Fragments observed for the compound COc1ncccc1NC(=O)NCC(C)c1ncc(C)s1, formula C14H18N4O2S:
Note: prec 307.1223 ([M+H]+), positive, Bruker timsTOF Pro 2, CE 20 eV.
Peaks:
strong (>30%): 183.060
medium (5-30%): 125.071 157.080 151.051 140.053 185.056
weak (<5%): 128.054 307.122
CCS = 171.1
